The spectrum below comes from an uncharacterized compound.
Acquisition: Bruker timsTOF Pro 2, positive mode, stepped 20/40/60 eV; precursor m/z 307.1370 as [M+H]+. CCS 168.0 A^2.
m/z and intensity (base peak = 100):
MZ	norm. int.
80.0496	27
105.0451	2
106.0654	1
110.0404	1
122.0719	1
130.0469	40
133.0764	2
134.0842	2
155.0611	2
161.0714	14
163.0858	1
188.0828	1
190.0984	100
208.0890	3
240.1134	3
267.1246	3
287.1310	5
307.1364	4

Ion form [M+H]+; neutral M computed as 307.1370 - 1.0073 = 306.1297.
34 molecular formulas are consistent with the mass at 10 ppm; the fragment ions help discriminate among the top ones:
C7H18ClF3N8 +0.7 ppm, 63%
C10H14N10O2 -1.3 ppm, 92%
C15H16F2N4O +1.7 ppm, 98%
C13H21F2N2O2P -3.7 ppm, 88%
C9H19ClN8O2 -7.3 ppm, 82%
m/z 287.1310 cannot arise from C10H14N10O2, but from C15H16F2N4O it is readily C15H16FN4O+.
The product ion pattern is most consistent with C15H16F2N4O (mass error +1.7 ppm, RDBE 9).
Going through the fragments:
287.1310 C15H16FN4O+, loss of hydrogen fluoride (FH)
240.1134 C14H14N3O+, loss of CH3F2N
190.0984 C10H12N3O+, loss of C5H5F2N
161.0714 C9H9N2O+, loss of C6H8F2N2
130.0469 C6H6F2N+, loss of C9H11N3O
80.0496 C5H6N+, loss of C10H11F2N3O
Which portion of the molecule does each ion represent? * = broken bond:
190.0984 *CNc1ccc(N2CCCC2=O)cn1
161.0714 *c1ccc(N2CCCC2=O)cn1
130.0469 *Cc1cccn1C(F)F
80.0496 *Cc1cccn1*
Assigned: 1-[6-({[1-(difluoromethyl)-1H-pyrrol-2-yl]methyl}amino)pyridin-3-yl]pyrrolidin-2-one / C15H16F2N4O / C1CC(=O)N(c2ccc(NCc3cccn3C(F)F)nc2)C1
